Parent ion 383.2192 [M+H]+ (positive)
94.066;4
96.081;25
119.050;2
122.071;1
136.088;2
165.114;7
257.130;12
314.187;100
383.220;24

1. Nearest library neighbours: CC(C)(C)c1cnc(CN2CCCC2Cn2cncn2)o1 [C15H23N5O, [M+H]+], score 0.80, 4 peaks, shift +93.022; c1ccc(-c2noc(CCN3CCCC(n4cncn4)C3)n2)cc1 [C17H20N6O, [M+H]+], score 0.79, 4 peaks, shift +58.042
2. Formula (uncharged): C20H26N6O2
3. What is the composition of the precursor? C20H27N6O2+
4. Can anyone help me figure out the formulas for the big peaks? 314.187 C18H24N3O2+, 257.130 C15H17N2O2+, 96.081 C6H10N+
5. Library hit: N-cyclopropyl-3-({2-[2-(1H-1,2,4-triazol-3-yl)piperidin-1-yl]acetamido}methyl)benzamide
6. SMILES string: O=C(CN1CCCCC1c1nc[nH]n1)NCc1cccc(C(=O)NC2CC2)c1
7. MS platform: Bruker timsTOF Pro 2
8. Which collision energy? stepped 20/40/60 eV
9. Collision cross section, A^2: 193.1
